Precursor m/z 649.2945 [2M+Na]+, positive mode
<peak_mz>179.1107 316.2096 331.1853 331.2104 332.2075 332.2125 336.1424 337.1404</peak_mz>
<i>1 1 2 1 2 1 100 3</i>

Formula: C16H19N5O2
Precursor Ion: C32H38N10NaO4+
Fragments: 336.1424 C16H19N5NaO2+
Instrument: Bruker timsTOF Pro 2
Collision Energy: 20 eV
Ccs: 252.4
